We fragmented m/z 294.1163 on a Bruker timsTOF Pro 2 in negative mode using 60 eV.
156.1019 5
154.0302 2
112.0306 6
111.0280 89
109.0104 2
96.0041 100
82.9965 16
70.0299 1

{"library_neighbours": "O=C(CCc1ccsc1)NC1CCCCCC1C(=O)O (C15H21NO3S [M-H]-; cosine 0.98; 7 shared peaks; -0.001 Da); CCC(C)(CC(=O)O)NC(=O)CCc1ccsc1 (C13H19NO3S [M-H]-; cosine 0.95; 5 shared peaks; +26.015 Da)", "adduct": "[M-H]-", "neutral_mass": "295.1242", "candidate_formulas": "C16H14FN5 (+0.9 ppm), C15H21NO3S (-2.2 ppm), C16H19F2NS (+10.0 ppm); 24 CHNOPSFCl formulas within 10 ppm", "formula": "C15H21NO3S", "fragments": "111.0280 C6H7S-; 96.0041 C5H4S-; 82.9965 C4H3S-", "rdbe": "6", "smiles": "O=C(O)CC1(NC(=O)CCc2ccsc2)CCCCC1"}
